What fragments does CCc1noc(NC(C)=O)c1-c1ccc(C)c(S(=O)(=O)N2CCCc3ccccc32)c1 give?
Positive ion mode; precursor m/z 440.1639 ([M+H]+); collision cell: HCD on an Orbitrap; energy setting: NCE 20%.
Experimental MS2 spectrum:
      m/z         I       ion
 133.0882       100   C9H11N+
 132.0805        19   C9H10N+
 398.1529        14 C21H24N3O3S+
 381.1264         9 C21H21N2O3S+
 440.1636         6 C23H26N3O4S+
 317.1646         5
 148.0753         3
 376.2017         3
 186.0910         3 C12H12NO+
 196.0424         3 C9H10NO2S+
 397.1576         2
